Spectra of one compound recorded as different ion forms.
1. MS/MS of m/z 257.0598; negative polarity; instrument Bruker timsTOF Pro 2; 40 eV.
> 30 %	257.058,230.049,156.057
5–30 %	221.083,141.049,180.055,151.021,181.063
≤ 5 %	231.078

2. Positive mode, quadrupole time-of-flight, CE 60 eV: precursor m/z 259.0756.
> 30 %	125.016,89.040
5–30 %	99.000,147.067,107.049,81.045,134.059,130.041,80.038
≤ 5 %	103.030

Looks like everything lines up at 258.0671 from 257.0598 as [M-H]-; 258.0683 from 259.0756 as [M+H]+ neutral.
formula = C13H11ClN4
fragments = from the [M-H]- precursor, 221.083 C13H9N4-
name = 2-[(3-chlorophenyl)methyl]-1H-imidazo[4,5-b]pyridin-5-amine
smiles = Nc1ccc2[nH]c(Cc3cccc(Cl)c3)nc2n1
